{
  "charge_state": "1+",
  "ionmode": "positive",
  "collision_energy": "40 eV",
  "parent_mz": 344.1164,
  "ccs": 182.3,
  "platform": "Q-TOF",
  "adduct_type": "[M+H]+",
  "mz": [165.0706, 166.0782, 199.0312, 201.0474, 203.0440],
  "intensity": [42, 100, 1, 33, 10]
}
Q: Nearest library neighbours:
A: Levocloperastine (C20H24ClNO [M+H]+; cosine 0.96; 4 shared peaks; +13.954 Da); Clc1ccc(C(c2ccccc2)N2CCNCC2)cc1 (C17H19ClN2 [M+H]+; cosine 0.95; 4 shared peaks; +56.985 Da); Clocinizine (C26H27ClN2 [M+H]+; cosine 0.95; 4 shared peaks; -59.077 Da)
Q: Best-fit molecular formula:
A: C18H18ClN3O2
Q: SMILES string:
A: O=C(CNC(c1ccccc1)c1cccc(Cl)c1)N1CCNC1=O
